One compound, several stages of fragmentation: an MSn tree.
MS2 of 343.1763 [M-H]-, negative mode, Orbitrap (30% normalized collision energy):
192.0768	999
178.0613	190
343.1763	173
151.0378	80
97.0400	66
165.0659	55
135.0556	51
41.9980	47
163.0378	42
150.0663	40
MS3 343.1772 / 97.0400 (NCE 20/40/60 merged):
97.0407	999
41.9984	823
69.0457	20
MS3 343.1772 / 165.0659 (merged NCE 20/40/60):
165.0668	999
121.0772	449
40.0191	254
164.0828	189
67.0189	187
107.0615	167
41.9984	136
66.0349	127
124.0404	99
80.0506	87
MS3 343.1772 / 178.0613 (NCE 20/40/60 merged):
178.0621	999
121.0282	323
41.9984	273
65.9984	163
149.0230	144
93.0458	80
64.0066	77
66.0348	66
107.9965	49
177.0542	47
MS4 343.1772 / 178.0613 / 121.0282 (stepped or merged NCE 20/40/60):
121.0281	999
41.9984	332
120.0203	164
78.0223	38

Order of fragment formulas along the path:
C18H23N4O3-, minus C10H15NO gives C8H8N3O2-, minus C3H5O gives C5H3N3O-
Provide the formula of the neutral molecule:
C18H24N4O3
Any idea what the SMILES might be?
CCc1noc2nc(C)n(CC(=O)NCCC3=CCCCC3)c(=O)c12
